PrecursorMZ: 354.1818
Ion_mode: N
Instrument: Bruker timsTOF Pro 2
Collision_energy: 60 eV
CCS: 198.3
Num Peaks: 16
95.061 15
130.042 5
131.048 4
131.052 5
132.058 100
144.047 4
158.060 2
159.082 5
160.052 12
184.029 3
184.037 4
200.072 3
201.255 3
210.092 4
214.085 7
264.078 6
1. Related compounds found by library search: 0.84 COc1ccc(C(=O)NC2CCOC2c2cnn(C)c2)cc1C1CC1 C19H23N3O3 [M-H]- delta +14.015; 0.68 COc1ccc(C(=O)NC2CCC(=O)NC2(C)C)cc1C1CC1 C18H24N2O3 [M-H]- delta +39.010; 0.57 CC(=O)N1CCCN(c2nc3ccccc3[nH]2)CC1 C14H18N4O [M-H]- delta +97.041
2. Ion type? [M-H]-
3. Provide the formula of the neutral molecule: C20H25N3O3
4. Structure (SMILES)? COc1ccc(C(=O)NC2CCOC2c2cn(C)nc2C)cc1C1CC1
